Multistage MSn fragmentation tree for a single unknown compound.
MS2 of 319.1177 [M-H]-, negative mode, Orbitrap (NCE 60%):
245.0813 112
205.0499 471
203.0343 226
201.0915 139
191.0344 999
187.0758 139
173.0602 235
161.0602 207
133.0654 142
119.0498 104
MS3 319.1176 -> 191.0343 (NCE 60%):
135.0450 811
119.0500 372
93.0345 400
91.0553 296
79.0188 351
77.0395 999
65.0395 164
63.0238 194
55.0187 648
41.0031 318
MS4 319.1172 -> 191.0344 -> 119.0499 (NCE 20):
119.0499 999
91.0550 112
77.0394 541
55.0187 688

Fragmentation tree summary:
C17H19O6- -(C7H12O2)-> C10H7O4- -(C2O3)-> C8H7O-
1. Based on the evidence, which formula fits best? C17H20O6
2. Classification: Isobenzofuranones
3. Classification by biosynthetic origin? Polyketides / Cyclic polyketides
4. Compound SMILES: COc1c(C)c2c(c(O)c1CC=C(C)CCC(=O)O)C(=O)OC2
5. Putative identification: mycophenolic acid
6. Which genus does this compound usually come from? Penicillium
